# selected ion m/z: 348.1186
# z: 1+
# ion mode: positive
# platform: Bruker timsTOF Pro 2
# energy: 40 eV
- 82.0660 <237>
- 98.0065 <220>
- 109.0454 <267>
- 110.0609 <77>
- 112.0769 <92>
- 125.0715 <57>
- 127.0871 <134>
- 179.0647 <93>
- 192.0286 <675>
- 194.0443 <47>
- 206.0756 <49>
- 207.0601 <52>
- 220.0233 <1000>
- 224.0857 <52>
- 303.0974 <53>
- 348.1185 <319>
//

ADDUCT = [M+H]+
NEUTRAL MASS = 347.1104
FORMULA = C17H18FN3O2S
RDBE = 10
GROUPS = amide; benzene ring; piperidine; thiazole; aryl fluoride
SMILES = Fc1ccc(Cc2ncc(C(=O)N3CCC(C(N)=O)CC3)s2)cc1
